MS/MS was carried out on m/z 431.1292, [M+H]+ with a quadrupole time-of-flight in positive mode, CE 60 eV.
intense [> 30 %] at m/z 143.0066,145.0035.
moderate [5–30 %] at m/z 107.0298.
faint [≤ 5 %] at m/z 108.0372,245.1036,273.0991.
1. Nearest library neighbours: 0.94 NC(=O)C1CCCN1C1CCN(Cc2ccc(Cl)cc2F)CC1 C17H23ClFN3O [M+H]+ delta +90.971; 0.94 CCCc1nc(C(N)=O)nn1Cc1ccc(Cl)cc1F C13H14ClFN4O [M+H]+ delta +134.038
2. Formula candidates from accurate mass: C21H20ClFN4O3 (+2.6 ppm), C20H24ClFO7 (+5.7 ppm), C19H19ClF4N4O (+8.3 ppm), C28H24Cl2 (-8.3 ppm), C15H24ClF5O6 (+8.8 ppm); 259 CHNOPSFCl formulas within 10 ppm
3. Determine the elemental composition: C21H20ClFN4O3
4. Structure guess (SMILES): c1(Cl)cc(F)ccc1Cn1c(=O)n2nc(CCC)nc2c2cc(OC)c(OC)cc21
